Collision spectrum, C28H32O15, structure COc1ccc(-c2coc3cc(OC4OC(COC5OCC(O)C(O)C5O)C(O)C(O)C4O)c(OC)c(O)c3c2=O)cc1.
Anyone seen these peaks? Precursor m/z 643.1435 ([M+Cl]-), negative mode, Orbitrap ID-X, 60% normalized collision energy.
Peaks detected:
78.958|445;
96.969|93;
176.995|61;
195.006|145;
283.025|156;
298.048|999;
313.072|91
